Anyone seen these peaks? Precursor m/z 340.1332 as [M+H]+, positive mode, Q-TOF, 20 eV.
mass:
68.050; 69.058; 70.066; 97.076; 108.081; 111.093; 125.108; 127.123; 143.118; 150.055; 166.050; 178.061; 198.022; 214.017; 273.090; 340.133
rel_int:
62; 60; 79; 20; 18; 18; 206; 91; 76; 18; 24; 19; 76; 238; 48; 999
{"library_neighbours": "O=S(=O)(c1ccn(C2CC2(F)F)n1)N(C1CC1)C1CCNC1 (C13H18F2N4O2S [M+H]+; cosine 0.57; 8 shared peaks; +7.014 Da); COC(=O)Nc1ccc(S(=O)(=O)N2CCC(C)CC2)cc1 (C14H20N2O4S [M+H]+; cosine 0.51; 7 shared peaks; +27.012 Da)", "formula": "C15H21N3O4S", "fragments": "214.017 C8H8NO4S+, 127.123 C7H15N2+, 125.108 C7H13N2+", "diagnostic_ions": "70.066 = pyrrolinium (proline/pyrrolidine immonium)", "rdbe": "7", "smiles": "COC(=O)Nc1ccc(S(=O)(=O)N(C2CC2)C2CCNC2)cc1"}
